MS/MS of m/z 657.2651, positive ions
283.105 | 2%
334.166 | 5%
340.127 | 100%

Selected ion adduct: [2M+Na]+. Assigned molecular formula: C16H19N3O4. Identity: N-(3-methoxypyridin-2-yl)-N-methyl-2-(oxan-4-yl)-1,3-oxazole-4-carboxamide. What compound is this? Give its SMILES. COc1cccnc1N(C)C(=O)c1coc(C2CCOCC2)n1. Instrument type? Bruker timsTOF Pro 2. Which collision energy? 60 eV. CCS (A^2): 250.3.
